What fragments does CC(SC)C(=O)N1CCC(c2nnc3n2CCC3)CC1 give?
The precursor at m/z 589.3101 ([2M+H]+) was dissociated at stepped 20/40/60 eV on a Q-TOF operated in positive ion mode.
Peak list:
mz 193.146 y 330 assignment C10H17N4+ / mz 295.159 y 1000 assignment C14H23N4OS+
CCS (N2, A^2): 235.5
